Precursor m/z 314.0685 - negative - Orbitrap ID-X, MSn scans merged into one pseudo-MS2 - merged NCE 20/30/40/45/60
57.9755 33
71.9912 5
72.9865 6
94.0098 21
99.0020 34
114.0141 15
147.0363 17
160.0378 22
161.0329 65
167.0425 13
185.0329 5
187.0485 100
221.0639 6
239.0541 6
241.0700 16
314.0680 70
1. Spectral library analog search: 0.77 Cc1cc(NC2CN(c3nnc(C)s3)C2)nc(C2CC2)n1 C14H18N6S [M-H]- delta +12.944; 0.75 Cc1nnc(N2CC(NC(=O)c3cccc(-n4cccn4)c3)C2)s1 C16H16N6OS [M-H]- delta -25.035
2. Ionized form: [M-H]-
3. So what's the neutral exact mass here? 315.0766
4. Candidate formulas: C10H14F4N3O2P (-0.6 ppm), C9H19ClFN5S2 (+1.1 ppm), C14H18FNO2S2 (-1.7 ppm), C12H12F3N5S (-2.5 ppm), C12H10ClN9 (+3.2 ppm); 27 CHNOPSFCl formulas within 5 ppm
5. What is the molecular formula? C12H12F3N5S
6. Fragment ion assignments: 187.0485 C8H6F3N2-; 161.0329 C6H4F3N2-; 99.0020 C3H3N2S-
7. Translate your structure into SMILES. Cc1nnc(N2CC(Nc3ccc(C(F)(F)F)cn3)C2)s1
